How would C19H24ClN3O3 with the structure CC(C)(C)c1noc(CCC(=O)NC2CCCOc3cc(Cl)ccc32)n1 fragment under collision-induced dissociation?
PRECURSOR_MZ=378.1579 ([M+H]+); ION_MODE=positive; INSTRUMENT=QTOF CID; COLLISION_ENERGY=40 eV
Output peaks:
strong (>30%): 125.0161 [C7H6Cl+] 146.0734 181.0420 [C10H10ClO+]
medium (5-30%): 141.0109 [C7H6ClO+] 145.0655 [C10H9O+] 153.0474 [C9H10Cl+]
weak (<5%): 117.0707 [C9H9+] 131.0501 [C9H7O+] 153.0109 [C8H6ClO+]
CCS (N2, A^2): 198.0
